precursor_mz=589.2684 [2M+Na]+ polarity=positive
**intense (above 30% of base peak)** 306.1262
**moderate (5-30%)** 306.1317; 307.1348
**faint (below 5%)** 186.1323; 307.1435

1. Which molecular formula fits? C12H20F3NO3
2. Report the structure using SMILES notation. CC1(O)CCCN(C(=O)CCOCC(F)(F)F)CC1
3. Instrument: Bruker timsTOF Pro 2
4. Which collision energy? 40 eV
5. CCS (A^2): 218.2
